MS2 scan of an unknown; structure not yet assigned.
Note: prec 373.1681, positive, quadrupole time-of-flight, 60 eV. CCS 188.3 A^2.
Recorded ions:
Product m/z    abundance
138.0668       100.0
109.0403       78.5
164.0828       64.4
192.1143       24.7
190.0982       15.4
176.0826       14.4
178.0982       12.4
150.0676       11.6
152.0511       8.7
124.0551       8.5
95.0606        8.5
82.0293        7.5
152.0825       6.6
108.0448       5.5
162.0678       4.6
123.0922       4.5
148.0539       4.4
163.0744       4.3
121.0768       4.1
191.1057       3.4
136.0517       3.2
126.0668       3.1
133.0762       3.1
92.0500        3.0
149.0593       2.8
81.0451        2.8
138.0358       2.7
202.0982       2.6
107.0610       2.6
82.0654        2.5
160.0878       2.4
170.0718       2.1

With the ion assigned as [M+H]+, the free molecule has mass 373.1681 - 1.0073 = 372.1608.
Of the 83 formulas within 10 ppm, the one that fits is C19H21FN4O3 (+2.8 ppm, RDBE 11).
MS2 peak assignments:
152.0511 C8H7FNO+, loss of C11H15N3O2
124.0551 C7H7FN+, loss of C12H15N3O3
108.0448 C6H6NO+, loss of C13H16FN3O2
95.0606 C5H7N2+, loss of C14H15FN2O3
82.0293 C4H4NO+, loss of C15H18FN3O2
Formula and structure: C19H21FN4O3; N1(c2nccc(OC)n2)CCC(C(=O)N2CCOc3ccc(F)cc32)CC1
